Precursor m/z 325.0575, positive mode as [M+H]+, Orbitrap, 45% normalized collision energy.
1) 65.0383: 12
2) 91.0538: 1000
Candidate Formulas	C16H12N4S2 (-0.4 ppm), C9H15F3O7S (+3.6 ppm), C9H10F2N4O7 (-4.7 ppm); 48 CHNOPSFCl formulas within 5 ppm
Formula	C16H12N4S2
Fragments	91.0538 C7H7+
Diagnostic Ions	91.0538 = benzyl/tropylium
Rdbe	13
Smiles	c1ccc(CNc2nc(-c3ccc4nsnc4c3)cs2)cc1
